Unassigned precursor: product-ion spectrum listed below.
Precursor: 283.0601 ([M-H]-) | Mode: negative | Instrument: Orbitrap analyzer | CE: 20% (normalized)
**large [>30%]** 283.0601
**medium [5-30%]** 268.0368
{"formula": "C16H12O5", "smiles": "COc1ccc(-c2coc3cc(O)cc(O)c3c2=O)cc1", "name": "biochanin A", "reported_from": "Trifolium pratense, Trifolium repens, Cicer arietinum, Virola surinamensis and 71 more"}
